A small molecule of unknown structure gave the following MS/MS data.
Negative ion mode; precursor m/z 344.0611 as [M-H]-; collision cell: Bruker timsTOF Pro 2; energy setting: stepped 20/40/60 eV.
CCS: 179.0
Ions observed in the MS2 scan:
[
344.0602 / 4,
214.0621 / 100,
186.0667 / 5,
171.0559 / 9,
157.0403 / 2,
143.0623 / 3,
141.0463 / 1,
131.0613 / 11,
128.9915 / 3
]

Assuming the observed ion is [M-H]-, M is 344.0611 + 1.0073 = 345.0684 Da.
Taking C17H13ClFN3O2 from the 90 candidates at 10 ppm (+1.0 ppm error, RDBE 12).
Fragment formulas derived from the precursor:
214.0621 C11H8N3O2-, loss of C6H4ClF
186.0667 C10H8N3O-, loss of C7H4ClFO
171.0559 C10H7N2O-, loss of C7H5ClFNO
131.0613 C8H7N2-, loss of C9H5ClFNO2
The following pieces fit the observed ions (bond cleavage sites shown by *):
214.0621 *C(=O)NCC(=O)Nc1cccc2[nH]ccc12
186.0667 *NCC(=O)Nc1cccc2[nH]ccc12
171.0559 *CC(=O)Nc1cccc2[nH]ccc12
131.0613 *Nc1cccc2[nH]ccc12
Confirmed: O=C(CNC(=O)c1c(F)cccc1Cl)Nc1cccc2[nH]ccc12 (C17H13ClFN3O2).
